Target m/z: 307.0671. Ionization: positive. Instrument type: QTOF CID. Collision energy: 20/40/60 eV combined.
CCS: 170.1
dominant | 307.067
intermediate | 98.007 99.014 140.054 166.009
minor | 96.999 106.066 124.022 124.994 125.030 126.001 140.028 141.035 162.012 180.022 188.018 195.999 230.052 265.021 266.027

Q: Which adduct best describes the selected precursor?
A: [M+H]+
Q: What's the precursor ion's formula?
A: C15H16ClN2OS+
Q: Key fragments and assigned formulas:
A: 140.054 C7H10NS+, 125.030 C6H7NS+, 99.014 C4H5NS+, 98.007 C4H4NS+
Q: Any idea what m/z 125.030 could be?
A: C6H7NS+
Q: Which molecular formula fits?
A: C15H15ClN2OS
Q: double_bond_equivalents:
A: 9
Q: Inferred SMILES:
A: Cc1cccc(Cl)c1NC(=O)c1cnc(CC2CC2)s1
